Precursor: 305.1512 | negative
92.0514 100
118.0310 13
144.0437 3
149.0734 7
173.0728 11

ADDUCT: [M-H]-
FORMULA: C16H22N2O4
FRAGMENTS: 173.0728 C10H9N2O-; 149.0734 C8H9N2O-; 118.0310 C7H4NO-; 92.0514 C6H6N-
GROUPS: amide; benzene ring
SMILES: CNC(=O)c1ccc(NC(=O)C(C)OCC2CCCO2)cc1
NAME: N-methyl-4-{2-[(oxolan-2-yl)methoxy]propanamido}benzamide
INSTRUMENT: Bruker timsTOF Pro 2
COLLISION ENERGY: 60 eV
CCS: 182.2
